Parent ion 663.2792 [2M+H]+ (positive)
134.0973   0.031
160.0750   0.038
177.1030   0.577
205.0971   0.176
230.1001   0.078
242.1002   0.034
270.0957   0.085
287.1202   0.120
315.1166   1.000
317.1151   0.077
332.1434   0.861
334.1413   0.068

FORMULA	C17H21N3O2S
FRAGMENTS	270.0957 C16H16NOS+, 205.0971 C11H13N2O2+, 177.1030 C10H13N2O+
SMILES	NC(=O)c1cc(NC(C)C(=O)NCCc2cccs2)ccc1C
INSTRUMENT	Bruker timsTOF Pro 2
COLLISION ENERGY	20/40/60 eV combined
CCS	249.0
